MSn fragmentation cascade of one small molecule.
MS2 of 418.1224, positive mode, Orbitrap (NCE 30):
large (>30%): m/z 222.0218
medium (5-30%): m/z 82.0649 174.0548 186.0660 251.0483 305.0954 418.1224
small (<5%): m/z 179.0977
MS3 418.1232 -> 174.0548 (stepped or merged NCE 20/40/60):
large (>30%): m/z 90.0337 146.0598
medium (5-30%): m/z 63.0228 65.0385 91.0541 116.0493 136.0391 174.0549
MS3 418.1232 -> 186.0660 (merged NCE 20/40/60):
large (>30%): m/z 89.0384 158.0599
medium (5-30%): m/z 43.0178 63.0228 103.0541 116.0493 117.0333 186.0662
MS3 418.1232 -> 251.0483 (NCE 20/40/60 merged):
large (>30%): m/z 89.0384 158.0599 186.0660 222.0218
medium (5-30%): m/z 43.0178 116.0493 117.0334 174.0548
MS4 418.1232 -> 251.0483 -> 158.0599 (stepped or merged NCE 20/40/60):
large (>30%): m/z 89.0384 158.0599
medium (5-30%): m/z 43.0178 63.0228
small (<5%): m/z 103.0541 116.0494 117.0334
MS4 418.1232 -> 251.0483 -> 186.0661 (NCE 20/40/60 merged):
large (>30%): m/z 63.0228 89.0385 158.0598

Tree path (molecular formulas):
C20H21FN3O4S+ -(C9H10FNO)-> C11H11N2O3S+ -(CH3NO2S)-> C10H8NO+
Note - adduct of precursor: [M+H]+. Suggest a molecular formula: C20H20FN3O4S. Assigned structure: Cc1nc(-c2ccc(S(=O)(=O)N3CCC(COc4ccc(F)cn4)C3)cc2)co1. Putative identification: 5-fluoro-2-({1-[4-(2-methyl-1,3-oxazol-4-yl)benzenesulfonyl]pyrrolidin-3-yl}methoxy)pyridine.
